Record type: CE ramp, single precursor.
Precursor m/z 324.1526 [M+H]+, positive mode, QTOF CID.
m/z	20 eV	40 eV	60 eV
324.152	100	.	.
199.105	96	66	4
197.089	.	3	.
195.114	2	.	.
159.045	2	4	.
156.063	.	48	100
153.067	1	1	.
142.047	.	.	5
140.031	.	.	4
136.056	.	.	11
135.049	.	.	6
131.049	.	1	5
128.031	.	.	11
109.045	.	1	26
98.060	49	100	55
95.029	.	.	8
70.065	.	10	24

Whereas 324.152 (C16H20F2N3O2+) is the most intense fragment under gentle conditions, 156.063 (C8H8F2N+) prevails under harsh ones.
What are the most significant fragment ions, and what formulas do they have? 199.105 C10H13F2N2+, 156.063 C8H8F2N+, 136.056 C8H7FN+, 128.031 C6H4F2N+, 98.060 C5H8NO+, 70.065 C4H8N+
State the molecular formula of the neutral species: C16H19F2N3O2
Canonical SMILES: O=C1CCCC(C(=O)N2CCN(c3c(F)cccc3F)CC2)N1
Compound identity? (6R)-6-[4-(2,6-difluorophenyl)piperazine-1-carbonyl]piperidin-2-one
